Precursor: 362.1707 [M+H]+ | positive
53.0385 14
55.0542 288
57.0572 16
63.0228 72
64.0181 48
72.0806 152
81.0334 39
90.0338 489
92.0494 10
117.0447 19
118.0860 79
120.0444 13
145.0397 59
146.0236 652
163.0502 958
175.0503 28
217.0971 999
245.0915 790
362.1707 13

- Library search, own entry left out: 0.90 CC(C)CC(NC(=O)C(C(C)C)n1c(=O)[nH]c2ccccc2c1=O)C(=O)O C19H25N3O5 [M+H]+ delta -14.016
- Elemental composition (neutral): C18H23N3O5
- Molecular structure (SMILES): CC(C)C(NC(=O)C(C(C)C)n1c(=O)[nH]c2ccccc2c1=O)C(=O)O
- Instrument: Orbitrap ID-X, MSn scans merged into one pseudo-MS2
- Collision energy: merged NCE 15/20/40/60
